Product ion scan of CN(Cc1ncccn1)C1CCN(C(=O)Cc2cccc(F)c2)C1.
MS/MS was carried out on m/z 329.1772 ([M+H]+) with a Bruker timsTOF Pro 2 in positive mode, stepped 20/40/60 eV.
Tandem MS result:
strong (>30%): 109.045 [C7H6F+] 206.098 [C12H13FNO+] 329.177 [C18H22FN4O+]
medium (5-30%): 70.065 [C4H8N+] 81.045 [C4H5N2+] 124.087 [C6H10N3+] 301.145 [C16H18FN4O+]
weak (<5%): 68.049 [C4H6N+] 72.068 83.029 95.060 [C5H7N2+] 99.055 107.061 [C6H7N2+] 108.056 [C5H6N3+] 122.072 [C6H8N3+] 123.079 148.087 [C8H10N3+]
CCS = 169.9
